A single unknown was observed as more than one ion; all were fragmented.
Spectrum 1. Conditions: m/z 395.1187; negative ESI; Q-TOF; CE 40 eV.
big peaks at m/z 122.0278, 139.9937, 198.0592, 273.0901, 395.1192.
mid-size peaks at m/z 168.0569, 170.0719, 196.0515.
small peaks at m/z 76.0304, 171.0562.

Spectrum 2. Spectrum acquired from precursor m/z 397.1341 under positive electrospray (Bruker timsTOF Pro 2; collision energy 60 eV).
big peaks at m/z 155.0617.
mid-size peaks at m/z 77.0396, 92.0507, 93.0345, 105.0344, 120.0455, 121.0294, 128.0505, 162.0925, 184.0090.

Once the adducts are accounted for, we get 396.1260 from 395.1187 as [M-H]-, 396.1268 from 397.1341 as [M+H]+.
- What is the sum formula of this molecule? C20H20N4O3S
- Fragment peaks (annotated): from the [M-H]- precursor, 198.0592 C9H12NO2S-; 196.0515 C11H6N3O-; 170.0719 C10H8N3-; 168.0569 C10H6N3-; 122.0278 C3H8NO2S-
- In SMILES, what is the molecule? CC(C)NS(=O)(=O)c1ccc(C(=O)Nc2ccc(-c3ccccn3)cn2)cc1
